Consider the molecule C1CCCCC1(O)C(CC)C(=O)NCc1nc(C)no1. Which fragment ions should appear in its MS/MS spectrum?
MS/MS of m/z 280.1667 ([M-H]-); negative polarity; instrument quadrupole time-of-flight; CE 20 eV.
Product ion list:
Abundant [above 30% of base peak] at m/z 86.061	126.056	182.093.
Less abundant [5-30%] at m/z 114.056	125.071	141.067.
Low abundance [below 5%] at m/z 71.025	95.025	125.047	280.167.
